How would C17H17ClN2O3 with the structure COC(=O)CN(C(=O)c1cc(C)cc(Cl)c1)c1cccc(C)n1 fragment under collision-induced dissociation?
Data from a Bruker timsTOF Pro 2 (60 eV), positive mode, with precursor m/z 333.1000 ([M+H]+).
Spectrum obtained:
mz = [125.0158, 89.0390, 99.0000, 153.0110]
intensity = [100, 32, 12, 11]
label = ["C7H6Cl+", "C7H5+", "", "C8H6ClO+"]
CCS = 176.5
